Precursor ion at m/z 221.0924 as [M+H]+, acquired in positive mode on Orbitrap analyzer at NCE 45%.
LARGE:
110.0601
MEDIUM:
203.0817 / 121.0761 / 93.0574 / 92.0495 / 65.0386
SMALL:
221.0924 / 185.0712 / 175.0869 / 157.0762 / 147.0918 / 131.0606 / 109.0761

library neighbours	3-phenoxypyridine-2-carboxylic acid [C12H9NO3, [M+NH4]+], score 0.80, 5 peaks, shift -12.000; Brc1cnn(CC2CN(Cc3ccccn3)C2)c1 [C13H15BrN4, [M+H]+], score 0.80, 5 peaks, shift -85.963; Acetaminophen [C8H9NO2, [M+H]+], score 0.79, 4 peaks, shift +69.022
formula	C11H12N2O3
fragments	203.0817 C11H11N2O2+, 121.0761 C7H9N2+, 110.0601 C6H8NO+, 93.0574 C6H7N+, 92.0495 C6H6N+
groups	carboxylic acid; lactam; pyridine
smiles	O=C(O)C1CC(=O)N(Cc2ccccn2)C1
